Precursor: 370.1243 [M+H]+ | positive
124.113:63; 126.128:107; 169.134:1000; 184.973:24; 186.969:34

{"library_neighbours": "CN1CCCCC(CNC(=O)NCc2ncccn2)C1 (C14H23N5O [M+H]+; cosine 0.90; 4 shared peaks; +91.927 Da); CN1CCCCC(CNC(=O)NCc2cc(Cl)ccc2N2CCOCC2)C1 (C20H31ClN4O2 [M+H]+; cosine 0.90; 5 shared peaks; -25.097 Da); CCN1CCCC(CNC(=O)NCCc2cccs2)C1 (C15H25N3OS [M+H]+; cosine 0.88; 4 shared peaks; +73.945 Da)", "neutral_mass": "369.1164", "formula": "C15H24BrN5O", "groups": "tertiary amine; urea; pyrimidine; aryl bromide", "smiles": "CC(NC(=O)NCC1CCCCN(C)C1)c1ncc(Br)cn1", "instrument": "Bruker timsTOF Pro 2", "collision_energy": "40 eV", "ccs": "182.3"}
